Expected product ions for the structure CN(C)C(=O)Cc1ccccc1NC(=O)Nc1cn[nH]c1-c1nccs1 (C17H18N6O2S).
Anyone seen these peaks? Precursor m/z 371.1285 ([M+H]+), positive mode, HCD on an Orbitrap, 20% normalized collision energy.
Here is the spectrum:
[
peak(46.065, 28) C2H8N+
peak(167.039, 24) C6H7N4S+
peak(179.118, 100) C10H15N2O+
peak(193.018, 49) C7H5N4OS+
peak(205.097, 14) C11H13N2O2+
]
